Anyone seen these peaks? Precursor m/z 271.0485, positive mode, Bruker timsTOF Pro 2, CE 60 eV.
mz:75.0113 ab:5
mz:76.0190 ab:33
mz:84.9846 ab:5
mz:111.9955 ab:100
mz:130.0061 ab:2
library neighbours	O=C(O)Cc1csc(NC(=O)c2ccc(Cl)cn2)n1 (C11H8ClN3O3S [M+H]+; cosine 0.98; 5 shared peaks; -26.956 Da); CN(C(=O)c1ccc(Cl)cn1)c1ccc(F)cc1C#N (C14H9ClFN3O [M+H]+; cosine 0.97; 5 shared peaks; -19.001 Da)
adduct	[M+H]+
formula	C11H11ClN2O4
rdbe	7
groups	carboxylic acid; amide; pyridine; morpholine; aryl chloride
smiles	O=C(O)C1CN(C(=O)c2ccc(Cl)cn2)CCO1
